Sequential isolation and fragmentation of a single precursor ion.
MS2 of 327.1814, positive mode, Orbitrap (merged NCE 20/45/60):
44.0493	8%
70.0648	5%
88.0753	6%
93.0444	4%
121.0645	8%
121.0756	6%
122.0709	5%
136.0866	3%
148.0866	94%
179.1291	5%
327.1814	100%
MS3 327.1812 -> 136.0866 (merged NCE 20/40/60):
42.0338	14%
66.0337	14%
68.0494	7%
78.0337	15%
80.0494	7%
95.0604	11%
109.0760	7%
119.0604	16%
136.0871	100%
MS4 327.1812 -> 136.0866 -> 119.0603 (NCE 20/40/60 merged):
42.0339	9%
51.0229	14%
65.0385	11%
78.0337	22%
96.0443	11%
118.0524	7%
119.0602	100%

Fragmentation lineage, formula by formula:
C18H23N4O2+ -(C11H13NO2)-> C7H10N3+ -(H3N)-> C7H7N2+
ADDUCT: [M+H]+
FORMULA: C18H22N4O2
SMILES: COc1cccc(CC(=O)N(C)C2CN(c3ccc(C)nn3)C2)c1
